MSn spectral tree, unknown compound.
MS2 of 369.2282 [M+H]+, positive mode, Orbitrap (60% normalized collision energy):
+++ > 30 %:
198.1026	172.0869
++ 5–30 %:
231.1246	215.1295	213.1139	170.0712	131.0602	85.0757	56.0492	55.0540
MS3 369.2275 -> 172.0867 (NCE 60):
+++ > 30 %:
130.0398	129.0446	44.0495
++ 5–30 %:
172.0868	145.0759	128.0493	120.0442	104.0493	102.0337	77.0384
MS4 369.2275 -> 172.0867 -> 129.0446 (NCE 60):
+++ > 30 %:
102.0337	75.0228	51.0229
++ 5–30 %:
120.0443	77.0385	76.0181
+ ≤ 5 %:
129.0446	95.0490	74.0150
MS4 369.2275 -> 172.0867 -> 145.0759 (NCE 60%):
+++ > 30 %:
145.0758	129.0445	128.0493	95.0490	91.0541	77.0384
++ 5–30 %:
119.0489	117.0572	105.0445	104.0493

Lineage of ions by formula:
C21H29N4O2+ -(C11H19NO2)-> C10H10N3+ -(C2H5N)-> C8H5N2+
C21H29N4O2+ -(C11H19NO2)-> C10H10N3+ -(CHN)-> C9H9N2+
Formula	C21H28N4O2
Smiles	C1CN(C2CCCCC2)CCN1c1nc(C(=O)OCC)nc2ccccc12
